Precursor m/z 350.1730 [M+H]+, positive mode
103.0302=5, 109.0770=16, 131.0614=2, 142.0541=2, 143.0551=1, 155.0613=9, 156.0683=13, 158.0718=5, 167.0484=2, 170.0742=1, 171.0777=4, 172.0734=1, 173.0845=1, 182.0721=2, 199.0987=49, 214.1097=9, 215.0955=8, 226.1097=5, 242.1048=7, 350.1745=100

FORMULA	C18H19N7O
SMILES	Cc1cc(C)n(Cc2nc(-c3ccc(-n4nc(C)cc4C)nc3)no2)n1
NAME	2-(3,5-dimethyl-1H-pyrazol-1-yl)-5-{5-[(3,5-dimethyl-1H-pyrazol-1-yl)methyl]-1,2,4-oxadiazol-3-yl}pyridine
INSTRUMENT	Bruker timsTOF Pro 2
COLLISION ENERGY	stepped 20/40/60 eV
CCS	194.8
